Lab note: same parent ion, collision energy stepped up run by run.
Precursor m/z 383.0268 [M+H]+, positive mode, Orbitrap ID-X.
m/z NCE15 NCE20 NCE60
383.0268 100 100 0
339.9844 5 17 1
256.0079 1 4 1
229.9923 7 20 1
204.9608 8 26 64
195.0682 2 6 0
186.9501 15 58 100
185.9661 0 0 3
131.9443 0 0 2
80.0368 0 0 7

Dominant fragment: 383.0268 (C15H17BrClN4O+) at low energy, 186.9501 (C5H4BrN2O+) at high energy.
{"fragments": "339.9844 C13H12BrClN3O+, 229.9923 C7H9BrN3O+, 186.9501 C5H4BrN2O+", "formula": "C15H16BrClN4O", "name": "1-[(4-bromo-1-methyl-1H-pyrazol-3-yl)carbonyl]-4-(3-chlorophenyl)piperazine", "smiles": "Cn1cc(Br)c(C(=O)N2CCN(c3cccc(Cl)c3)CC2)n1"}
